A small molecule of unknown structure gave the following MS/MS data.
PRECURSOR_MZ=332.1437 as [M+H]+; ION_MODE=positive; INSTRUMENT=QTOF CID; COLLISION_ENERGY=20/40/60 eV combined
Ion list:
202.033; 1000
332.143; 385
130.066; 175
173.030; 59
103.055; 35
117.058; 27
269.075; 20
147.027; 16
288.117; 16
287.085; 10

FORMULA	C17H21N3O2S
SMILES	Cc1cnccc1-c1ccc(C(=O)N2CC(O)C(N(C)C)C2)s1
